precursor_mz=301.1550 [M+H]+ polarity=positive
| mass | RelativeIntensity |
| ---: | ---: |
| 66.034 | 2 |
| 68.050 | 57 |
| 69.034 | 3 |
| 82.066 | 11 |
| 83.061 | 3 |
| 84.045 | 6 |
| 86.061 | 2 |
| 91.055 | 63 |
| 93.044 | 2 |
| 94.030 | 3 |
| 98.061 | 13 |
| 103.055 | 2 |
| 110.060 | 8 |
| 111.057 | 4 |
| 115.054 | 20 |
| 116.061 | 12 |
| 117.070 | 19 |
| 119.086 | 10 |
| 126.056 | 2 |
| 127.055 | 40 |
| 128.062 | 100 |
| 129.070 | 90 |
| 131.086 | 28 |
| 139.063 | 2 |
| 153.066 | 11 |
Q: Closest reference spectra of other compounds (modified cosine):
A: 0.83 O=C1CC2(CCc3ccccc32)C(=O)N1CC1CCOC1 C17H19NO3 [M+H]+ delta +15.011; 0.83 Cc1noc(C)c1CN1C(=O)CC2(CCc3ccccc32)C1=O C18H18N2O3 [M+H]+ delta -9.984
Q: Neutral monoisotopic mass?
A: 300.1474
Q: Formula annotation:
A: C17H20N2O3
Q: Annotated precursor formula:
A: C17H21N2O3+
Q: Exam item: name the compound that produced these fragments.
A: N-[(3,5-dimethyl-1,2-oxazol-4-yl)methyl]-2-hydroxy-1,2,3,4-tetrahydronaphthalene-2-carboxamide
Q: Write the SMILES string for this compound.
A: Cc1noc(C)c1CNC(=O)C1(O)CCc2ccccc2C1
Q: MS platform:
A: Bruker timsTOF Pro 2
Q: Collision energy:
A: 60 eV
Q: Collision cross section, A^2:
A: 175.2
